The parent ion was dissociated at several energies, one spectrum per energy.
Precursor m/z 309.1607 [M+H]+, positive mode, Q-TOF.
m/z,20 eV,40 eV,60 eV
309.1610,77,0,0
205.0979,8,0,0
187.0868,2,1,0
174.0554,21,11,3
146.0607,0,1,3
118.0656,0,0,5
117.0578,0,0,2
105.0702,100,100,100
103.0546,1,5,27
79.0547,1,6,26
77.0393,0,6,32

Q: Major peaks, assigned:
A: 174.0554 C10H8NO2+, 105.0702 C8H9+, 103.0546 C8H7+, 79.0547 C6H7+, 77.0393 C6H5+
Q: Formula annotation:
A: C19H20N2O2
Q: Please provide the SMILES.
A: Cc1ccc(CN(C)C(=O)c2ccc3c(c2)CCC(=O)N3)cc1
